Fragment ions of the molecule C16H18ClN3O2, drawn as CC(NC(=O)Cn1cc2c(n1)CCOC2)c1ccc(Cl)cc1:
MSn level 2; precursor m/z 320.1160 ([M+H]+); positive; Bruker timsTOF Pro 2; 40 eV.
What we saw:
Mz 77.039 Int 46 | Mz 103.055 Int 481 | Mz 107.062 Int 60 | Mz 119.061 Int 32 | Mz 125.071 Int 28 | Mz 137.071 Int 128 | Mz 139.032 Int 1000 | Mz 152.083 Int 50
